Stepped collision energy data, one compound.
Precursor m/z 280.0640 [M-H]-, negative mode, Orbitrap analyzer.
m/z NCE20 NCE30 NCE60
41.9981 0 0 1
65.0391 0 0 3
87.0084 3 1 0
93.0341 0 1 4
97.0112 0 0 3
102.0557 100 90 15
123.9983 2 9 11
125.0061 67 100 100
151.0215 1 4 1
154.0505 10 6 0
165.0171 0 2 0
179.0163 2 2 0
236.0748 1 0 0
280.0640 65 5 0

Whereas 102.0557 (C4H8NO2-) is the most intense fragment under gentle conditions, 125.0061 (C6H5OS-) prevails under harsh ones.
Fragmentation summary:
125.0061 C6H5OS-; 123.9983 C6H4OS-; 102.0557 C4H8NO2-
Give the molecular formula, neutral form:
C13H15NO4S
SMILES:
CC(C)(NC(=O)C1CSc2ccccc2O1)C(=O)O
